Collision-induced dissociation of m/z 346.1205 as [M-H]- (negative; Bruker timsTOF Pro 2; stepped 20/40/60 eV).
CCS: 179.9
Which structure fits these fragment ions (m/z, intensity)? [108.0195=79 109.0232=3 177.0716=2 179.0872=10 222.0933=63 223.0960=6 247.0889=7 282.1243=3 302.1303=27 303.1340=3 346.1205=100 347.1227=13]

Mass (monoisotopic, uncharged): 347.1281. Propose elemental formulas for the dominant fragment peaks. 302.1303 C16H17FN3O2-, 222.0933 C12H13FNO2-, 108.0195 C4H2N3O-. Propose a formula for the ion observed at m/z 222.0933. C12H13FNO2-. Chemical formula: C17H18FN3O4. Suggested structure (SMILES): O=C(O)Cn1ccc(NC(=O)C2(c3ccc(F)cc3)CCOCC2)n1.
